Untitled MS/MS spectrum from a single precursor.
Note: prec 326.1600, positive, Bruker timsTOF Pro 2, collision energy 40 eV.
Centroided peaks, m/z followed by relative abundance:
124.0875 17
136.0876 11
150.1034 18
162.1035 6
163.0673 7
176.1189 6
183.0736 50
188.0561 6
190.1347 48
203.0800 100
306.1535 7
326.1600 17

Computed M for [M+H]+: 326.1600 - 1.0073 = 325.1527
Considering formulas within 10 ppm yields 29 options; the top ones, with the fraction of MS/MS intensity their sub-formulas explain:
C10H24FN7S2 +2.6 ppm, 83%
C10H24N5O5P +3.7 ppm, 80%
C15H18F3N5 +4.0 ppm, 100%
C9H20FN7O5 +5.3 ppm, 85%
Highest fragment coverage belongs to C15H18F3N5, which deviates by +4.0 ppm and has RDBE 8.
Assign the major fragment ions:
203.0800 C9H10F3N2+, loss of C6H9N3
190.1347 C11H16N3+, loss of C4H3F3N2
183.0736 C9H9F2N2+, loss of C6H10FN3
150.1034 C8H12N3+, loss of C7H7F3N2
124.0875 C6H10N3+, loss of C9H9F3N2
Best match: 4,5-dimethyl-2-{3-[5-(trifluoromethyl)-1H-imidazol-2-yl]piperidin-1-yl}pyrimidine (C15H18F3N5), SMILES Cc1cnc(N2CCCC(c3ncc(C(F)(F)F)[nH]3)C2)nc1C
